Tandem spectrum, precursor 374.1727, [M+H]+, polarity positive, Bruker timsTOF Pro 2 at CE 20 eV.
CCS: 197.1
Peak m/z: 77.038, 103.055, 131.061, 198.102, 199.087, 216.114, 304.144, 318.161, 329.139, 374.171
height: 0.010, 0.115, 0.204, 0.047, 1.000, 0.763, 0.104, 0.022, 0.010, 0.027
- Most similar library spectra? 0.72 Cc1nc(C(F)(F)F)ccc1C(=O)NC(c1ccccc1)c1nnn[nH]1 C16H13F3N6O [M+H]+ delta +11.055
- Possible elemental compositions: C20H19N7O (+0.8 ppm), C11H27N5O7S (+6.2 ppm), C14H32NO6PS (-9.0 ppm); 73 CHNOPSFCl formulas within 10 ppm
- Candidate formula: C20H19N7O
- Write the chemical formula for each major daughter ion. 304.144 C19H18N3O+, 216.114 C12H14N3O+, 199.087 C12H11N2O+, 198.102 C12H12N3+
- Structure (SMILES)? Cc1ccc(-n2nc(C(=O)NC(c3ccccc3)c3nnn[nH]3)cc2C)cc1
- Which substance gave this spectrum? 5-methyl-1-(4-methylphenyl)-N-[phenyl(1H-1,2,3,4-tetrazol-5-yl)methyl]-1H-pyrazole-3-carboxamide
